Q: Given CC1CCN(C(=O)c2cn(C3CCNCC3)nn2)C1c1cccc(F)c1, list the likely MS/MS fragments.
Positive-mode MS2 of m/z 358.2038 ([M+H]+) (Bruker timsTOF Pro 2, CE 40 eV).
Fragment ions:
S (>30%): 84.081 [C5H10N+], 82.066 [C5H8N+]. M (5-30%): 247.125, 230.098, 218.098, 178.104 [C11H13FN+], 164.051 [C9H7FNO+], 163.092 [C11H12F+], 161.076 [C11H10F+], 136.056 [C8H7FN+], 135.061 [C9H8F+], 125.046 [C4H5N4O+], 121.045 [C8H6F+], 109.045 [C7H6F+]. W (<5%): 220.115, 96.020 [C3H2N3O+].
